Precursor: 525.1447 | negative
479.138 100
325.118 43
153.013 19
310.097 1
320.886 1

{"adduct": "[M+HCOO]-", "formula": "C24H24N4O5S", "fragments": "479.138 C24H23N4O5S-, 153.013 C6H5N2OS-", "class": "Ethers", "groups": "methoxy; urea; benzene ring; pyridine; thiazole", "smiles": "COc1cc(Oc2ccnc3cc(OC)c(OC)cc23)ccc1NC(=O)NC(C)c1nccs1", "instrument": "Orbitrap ID-X", "collision_energy": "NCE 15"}
